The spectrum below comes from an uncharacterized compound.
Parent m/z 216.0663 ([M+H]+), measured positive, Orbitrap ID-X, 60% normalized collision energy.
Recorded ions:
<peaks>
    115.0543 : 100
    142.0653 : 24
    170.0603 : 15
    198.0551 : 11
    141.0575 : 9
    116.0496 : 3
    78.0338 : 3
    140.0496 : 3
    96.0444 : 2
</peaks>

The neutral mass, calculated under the [M+H]+ assumption, is 216.0663 - 1.0073 = 215.0590 Da.
5 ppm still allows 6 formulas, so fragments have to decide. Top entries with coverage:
C5H15ClN3O2P -0.1 ppm, 61%
C12H9NO3 +3.6 ppm, 100%
C10H11F2NS +4.6 ppm, 62%
Second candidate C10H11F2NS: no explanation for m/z 170.0603. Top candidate C12H9NO3: C11H8NO+.
Selected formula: C12H9NO3 (error +3.6 ppm, RDBE 9).
Assigned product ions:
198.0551 C12H8NO2+, loss of water (H2O)
170.0603 C11H8NO+, loss of formic acid (or H2O + CO) (CH2O2)
142.0653 C10H8N+, loss of C2H2O3
141.0575 C10H7N+, loss of C2H3O3
78.0338 C5H4N+, loss of C7H6O3
Structure: O=C(O)c1ncccc1Oc1ccccc1 (C12H9NO3).
